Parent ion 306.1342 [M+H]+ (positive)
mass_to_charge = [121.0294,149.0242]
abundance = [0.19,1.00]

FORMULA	C16H19NO5
FRAGMENTS	149.0242 C8H5O3+; 121.0294 C7H5O2+
GROUPS	ester, amide, methoxy, benzene ring
SMILES	COC(=O)C1(NC(=O)c2ccc3c(c2)OCO3)CCCCC1
INSTRUMENT	Bruker timsTOF Pro 2
COLLISION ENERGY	40 eV
CCS	168.0
